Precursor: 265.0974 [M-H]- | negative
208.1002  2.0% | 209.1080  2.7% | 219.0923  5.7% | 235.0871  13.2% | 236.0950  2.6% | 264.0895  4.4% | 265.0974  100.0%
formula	C16H14N2O2
fragments	235.0871 C15H11N2O-; 219.0923 C15H11N2-
smiles	Cc1cc2ncc(-c3ccc(O)c(O)c3)nc2cc1C
name	Tyrphostin AG1433
instrument	Orbitrap ID-X, MSn scans merged into one pseudo-MS2
collision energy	stepped or merged NCE 20/40/60
